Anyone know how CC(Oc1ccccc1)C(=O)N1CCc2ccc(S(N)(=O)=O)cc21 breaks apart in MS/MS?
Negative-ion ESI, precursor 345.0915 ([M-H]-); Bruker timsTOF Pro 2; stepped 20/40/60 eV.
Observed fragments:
strong [>30%]: 195.024 [C8H7N2O2S-], 196.031 [C8H8N2O2S-], 197.039 [C8H9N2O2S-], 345.092 [C17H17N2O4S-]
medium [5-30%]: 79.982 [H2NO2S-], 93.035 [C6H5O-], 133.078, 169.020 [C7H7NO2S-], 181.020 [C8H7NO2S-]
weak [<5%]: 117.058 [C8H7N-]
